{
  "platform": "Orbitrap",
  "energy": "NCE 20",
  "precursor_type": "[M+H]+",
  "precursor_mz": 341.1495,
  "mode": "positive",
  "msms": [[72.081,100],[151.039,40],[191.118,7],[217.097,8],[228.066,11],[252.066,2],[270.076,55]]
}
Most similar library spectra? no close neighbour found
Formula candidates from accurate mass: C19H20N2O4 (-0.2 ppm), C14H29ClN2OS2 (+3.6 ppm), C12H22F6N2S (+4.2 ppm); 32 CHNOPSFCl formulas within 5 ppm
What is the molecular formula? C19H20N2O4
Main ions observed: 270.076 C15H12NO4+, 151.039 C8H7O3+, 72.081 C4H10N+
Which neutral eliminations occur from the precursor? C4H9N (pyrrolidine) to 270.076
Functional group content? amide; benzene ring; pyrrolidine
Give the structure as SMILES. Cc1cc(=O)oc(C)c1C(=O)Nc1ccccc1C(=O)N1CCCC1
Assigned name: 4,6-dimethyl-2-oxo-N-[2-(1-pyrrolidinylcarbonyl)phenyl]-2H-pyran-5-carboxamide
